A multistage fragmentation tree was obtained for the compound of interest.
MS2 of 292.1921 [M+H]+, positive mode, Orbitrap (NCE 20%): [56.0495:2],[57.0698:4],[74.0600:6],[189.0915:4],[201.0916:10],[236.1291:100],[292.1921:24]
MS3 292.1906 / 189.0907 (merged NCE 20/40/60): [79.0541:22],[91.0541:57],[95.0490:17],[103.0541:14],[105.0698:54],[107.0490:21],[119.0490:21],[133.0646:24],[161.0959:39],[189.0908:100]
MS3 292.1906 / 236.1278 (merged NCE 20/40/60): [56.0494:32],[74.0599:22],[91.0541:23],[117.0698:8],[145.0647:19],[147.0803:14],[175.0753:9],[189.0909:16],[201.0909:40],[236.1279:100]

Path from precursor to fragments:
C17H26NO3+, minus C5H13NO gives C12H13O2+
C17H26NO3+, minus C4H8 gives C13H18NO3+
Give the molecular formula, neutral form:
C17H25NO3
Name:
Levobunolol
Annotated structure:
CC(C)(C)NCC(O)COc1cccc2c1CCCC2=O
